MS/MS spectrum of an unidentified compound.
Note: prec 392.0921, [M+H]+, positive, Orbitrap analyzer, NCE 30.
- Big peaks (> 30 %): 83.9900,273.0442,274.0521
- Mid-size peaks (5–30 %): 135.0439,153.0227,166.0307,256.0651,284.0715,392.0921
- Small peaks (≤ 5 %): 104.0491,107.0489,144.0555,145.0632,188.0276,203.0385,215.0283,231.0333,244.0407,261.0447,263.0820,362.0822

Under [M+H]+, neutral M equals 392.0921 - 1.0073 = 391.0848 Da.
Got 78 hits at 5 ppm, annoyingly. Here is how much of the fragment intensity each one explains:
C10H14F5N7O2S -0.4 ppm, 97%
C18H13N7O2S -0.8 ppm, 100%
C11H18F4N5O2PS -1.7 ppm, 97%
C12H18ClF4N5OS -2.2 ppm, 86%
Tie-break: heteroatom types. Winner C18H13N7O2S (-0.8 ppm, RDBE 16); runner-up C10H14F5N7O2S needs more element kinds.
Identify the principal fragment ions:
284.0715 C12H10N7S+, loss of C6H4O2
273.0442 C12H9N4O2S+, loss of C6H5N3
166.0307 C6H6N4S+, loss of C12H8N3O2
153.0227 C5H5N4S+, loss of C13H9N3O2
135.0439 C8H7O2+, loss of C10H7N7S
For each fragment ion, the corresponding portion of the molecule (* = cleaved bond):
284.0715 *CC(*)c1nn2c(Cn3nnc4ccccc43)nnc2s1
273.0442 *Cc1nnc2sc(C3COc4ccccc4O3)nn12
135.0439 *C1COc2ccccc2O1
Identified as c1ccc2c(c1)OCC(c1nn3c(Cn4nnc5ccccc54)nnc3s1)O2 (molecular formula C18H13N7O2S).
